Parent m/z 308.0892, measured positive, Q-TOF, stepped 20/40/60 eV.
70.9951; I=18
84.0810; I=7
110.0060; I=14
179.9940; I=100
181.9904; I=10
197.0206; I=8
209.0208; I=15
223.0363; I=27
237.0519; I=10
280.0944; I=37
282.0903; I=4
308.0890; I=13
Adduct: [M+H]+
Candidate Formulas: C14H17N3OS2 (+2.0 ppm), C19H11F2NO (+3.4 ppm), C18H13NO4 (-8.3 ppm), C8H13F4N3O5 (+9.1 ppm); 57 CHNOPSFCl formulas within 10 ppm
Formula: C14H17N3OS2
Precursor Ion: C14H18N3OS2+
Neutral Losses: CO (carbon monoxide) to 280.0944
Smiles: CC1C(=O)NCCCN1Cc1csc(-c2ccsc2)n1
